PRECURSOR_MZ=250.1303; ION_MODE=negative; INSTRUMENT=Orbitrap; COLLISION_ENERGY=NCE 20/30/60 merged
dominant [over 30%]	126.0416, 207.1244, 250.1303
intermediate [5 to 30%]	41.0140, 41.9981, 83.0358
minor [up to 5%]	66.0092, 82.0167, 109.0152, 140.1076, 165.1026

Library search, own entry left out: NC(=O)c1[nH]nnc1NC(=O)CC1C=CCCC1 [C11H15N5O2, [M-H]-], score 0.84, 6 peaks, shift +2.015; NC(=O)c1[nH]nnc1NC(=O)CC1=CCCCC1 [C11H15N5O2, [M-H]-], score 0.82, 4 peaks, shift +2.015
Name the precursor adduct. [M-H]-
Which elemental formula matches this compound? C11H17N5O2
Can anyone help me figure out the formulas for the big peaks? 207.1244 C10H15N4O-, 126.0416 C3H4N5O-, 41.9981 CNO-
Structural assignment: NC(=O)c1n[nH]nc1NC(=O)CCC1CCCC1
